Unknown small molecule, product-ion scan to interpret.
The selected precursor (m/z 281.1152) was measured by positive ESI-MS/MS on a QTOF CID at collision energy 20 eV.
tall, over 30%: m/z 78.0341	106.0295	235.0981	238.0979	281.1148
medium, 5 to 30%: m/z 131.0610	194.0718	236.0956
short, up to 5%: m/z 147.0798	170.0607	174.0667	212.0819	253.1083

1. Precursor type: [M+H]+
2. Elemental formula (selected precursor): C14H13N6O+
3. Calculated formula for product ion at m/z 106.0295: C6H4NO+
4. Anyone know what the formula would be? C14H12N6O
5. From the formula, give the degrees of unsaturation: 12
6. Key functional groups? amide, benzene ring, pyridine
7. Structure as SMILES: Cc1nnnn1-c1cccc(NC(=O)c2ccccn2)c1
